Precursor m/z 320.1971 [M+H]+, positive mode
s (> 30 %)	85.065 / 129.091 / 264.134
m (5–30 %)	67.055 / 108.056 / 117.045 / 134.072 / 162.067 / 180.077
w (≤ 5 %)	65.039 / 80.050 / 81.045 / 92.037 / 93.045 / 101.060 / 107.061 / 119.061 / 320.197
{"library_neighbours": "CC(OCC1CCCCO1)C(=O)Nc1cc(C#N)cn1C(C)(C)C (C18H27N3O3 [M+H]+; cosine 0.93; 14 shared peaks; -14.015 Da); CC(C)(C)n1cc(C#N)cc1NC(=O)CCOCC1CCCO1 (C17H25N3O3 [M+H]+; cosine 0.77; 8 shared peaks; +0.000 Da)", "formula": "C17H25N3O3", "fragments": "264.134 C13H18N3O3+, 134.072 C7H8N3+, 129.091 C7H13O2+, 108.056 C5H6N3+, 85.065 C5H9O+", "groups": "amide, nitrile", "smiles": "CC(OCC1CCCO1)C(=O)Nc1cc(C#N)cn1C(C)(C)C", "instrument": "Bruker timsTOF Pro 2", "collision_energy": "20/40/60 eV combined", "ccs": "178.3"}
